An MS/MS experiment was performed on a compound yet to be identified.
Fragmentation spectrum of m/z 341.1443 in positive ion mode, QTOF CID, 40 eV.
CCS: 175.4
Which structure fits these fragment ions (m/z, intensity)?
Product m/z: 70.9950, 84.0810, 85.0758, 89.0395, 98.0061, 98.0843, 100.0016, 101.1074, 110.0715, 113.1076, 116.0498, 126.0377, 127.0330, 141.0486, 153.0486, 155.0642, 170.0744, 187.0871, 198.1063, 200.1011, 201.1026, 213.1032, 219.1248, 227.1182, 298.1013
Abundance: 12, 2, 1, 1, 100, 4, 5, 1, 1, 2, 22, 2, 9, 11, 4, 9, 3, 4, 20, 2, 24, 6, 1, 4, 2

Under [M+H]+, neutral M equals 341.1443 - 1.0073 = 340.1370 Da.
My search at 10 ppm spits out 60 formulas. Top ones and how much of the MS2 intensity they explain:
C15H21FN4O2S +0.3 ppm, 98%
C18H20N4OS +3.6 ppm, 95%
C15H24N4OS2 -6.3 ppm, 91%
Result: C18H20N4OS (+3.6 ppm, RDBE 11). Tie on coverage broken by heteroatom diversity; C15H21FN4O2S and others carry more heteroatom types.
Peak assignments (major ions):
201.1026 C12H13N2O+, loss of C6H8N2S
198.1063 C9H16N3S+, loss of C9H5NO
141.0486 C6H9N2S+, loss of C12H12N2O
116.0498 C8H6N+, loss of C10H15N3OS
98.0061 C4H4NS+, loss of C14H17N3O
Fragment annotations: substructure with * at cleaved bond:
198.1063 *N1CCCN(Cc2cscn2)CC1
116.0498 *Cc1ccc(C#N)cc1
98.0061 *Cc1cscn1
Conclusion: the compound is N#Cc1ccc(CC(=O)N2CCCN(Cc3cscn3)CC2)cc1, formula C18H20N4OS.
